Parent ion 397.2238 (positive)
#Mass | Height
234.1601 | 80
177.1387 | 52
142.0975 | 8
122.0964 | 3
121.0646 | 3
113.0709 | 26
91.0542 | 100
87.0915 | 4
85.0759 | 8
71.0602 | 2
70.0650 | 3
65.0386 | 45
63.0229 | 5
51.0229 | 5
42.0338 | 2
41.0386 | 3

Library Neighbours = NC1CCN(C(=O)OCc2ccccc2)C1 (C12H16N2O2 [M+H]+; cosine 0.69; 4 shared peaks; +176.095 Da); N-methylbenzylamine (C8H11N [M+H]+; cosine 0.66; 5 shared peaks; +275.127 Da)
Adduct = [M+H]+
Candidate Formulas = C22H28N4O3 (+1.0 ppm), C17H31F3N4OS (-1.4 ppm), C12H26F2N10O3 (+2.0 ppm); 34 CHNOPSFCl formulas within 5 ppm
Formula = C22H28N4O3
Smiles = COc1cccc(CNC(=O)N2CCN(C(=O)N(C)Cc3ccccc3)CC2)c1
Instrument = Orbitrap ID-X, MSn scans merged into one pseudo-MS2
Collision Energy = NCE 15/20/40/60 merged
